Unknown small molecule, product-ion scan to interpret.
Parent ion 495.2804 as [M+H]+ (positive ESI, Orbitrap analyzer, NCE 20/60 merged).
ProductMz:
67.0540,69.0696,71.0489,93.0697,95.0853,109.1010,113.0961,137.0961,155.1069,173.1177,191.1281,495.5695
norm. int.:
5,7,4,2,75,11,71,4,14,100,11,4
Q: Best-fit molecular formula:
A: C23H42O11
Q: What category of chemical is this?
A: Organic oxygen compounds > Organooxygen compounds > Carbohydrates and carbohydrate conjugates
Q: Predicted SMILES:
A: CCC(C)C(CC(O)CC(=O)O)OC(=O)CC(O)CC(OC1OC(CO)C(O)C1O)C(C)CC
